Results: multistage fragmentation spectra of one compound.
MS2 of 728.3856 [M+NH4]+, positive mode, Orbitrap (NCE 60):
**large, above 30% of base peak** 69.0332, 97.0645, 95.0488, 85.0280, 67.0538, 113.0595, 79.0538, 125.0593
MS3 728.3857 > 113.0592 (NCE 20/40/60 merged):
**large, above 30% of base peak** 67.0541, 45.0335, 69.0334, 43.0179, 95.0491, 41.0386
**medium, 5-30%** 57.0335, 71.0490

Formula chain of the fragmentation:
C36H58NO14+ -(C30H49NO12)-> C6H9O2+
What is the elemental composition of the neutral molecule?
C36H54O14
Which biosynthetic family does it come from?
Terpenoids > Steroids > Cardenolides
Annotation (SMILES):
COC1CC(OC2CCC3(C=O)C4CCC5(C)C(C6=CC(=O)OC6)CCC5(O)C4CCC3(O)C2)OC(C)C1OC1OC(CO)C(O)C(O)C1O
Name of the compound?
Strophanthin K
Which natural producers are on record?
Strophanthus kombe, Adonis tianschanica, Adonis mongolica
